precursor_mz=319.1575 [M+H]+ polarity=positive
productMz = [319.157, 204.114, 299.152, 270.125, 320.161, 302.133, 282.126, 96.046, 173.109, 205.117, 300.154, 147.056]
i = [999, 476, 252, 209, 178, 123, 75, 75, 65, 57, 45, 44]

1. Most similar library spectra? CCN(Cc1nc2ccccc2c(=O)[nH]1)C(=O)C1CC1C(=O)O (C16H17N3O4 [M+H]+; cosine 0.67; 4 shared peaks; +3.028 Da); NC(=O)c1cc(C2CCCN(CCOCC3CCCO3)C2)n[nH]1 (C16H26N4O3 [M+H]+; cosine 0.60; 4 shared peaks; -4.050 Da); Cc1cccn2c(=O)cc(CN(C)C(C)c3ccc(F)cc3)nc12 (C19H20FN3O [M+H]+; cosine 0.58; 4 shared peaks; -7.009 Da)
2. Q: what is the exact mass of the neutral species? 318.1492
3. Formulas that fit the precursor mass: C15H24ClFN2O2 (-2.5 ppm), C16H19FN4O2 (+3.2 ppm), C11H20ClFN8 (+5.9 ppm), C19H26S2 (+8.3 ppm); 37 CHNOPSFCl formulas within 10 ppm
4. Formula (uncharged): C16H19FN4O2
5. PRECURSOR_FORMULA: C16H20FN4O2+
6. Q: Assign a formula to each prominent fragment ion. 302.133 C16H17FN3O2+; 299.152 C16H19N4O2+; 282.126 C16H16N3O2+; 270.125 C15H16N3O2+; 173.109 C8H14FN2O+
7. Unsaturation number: 9
8. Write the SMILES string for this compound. CCN(Cc1nc2ccccc2c(=O)[nH]1)C(=O)C1(F)CCNC1
9. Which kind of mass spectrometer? Bruker timsTOF Pro 2
10. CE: 20 eV
11. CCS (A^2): 169.3
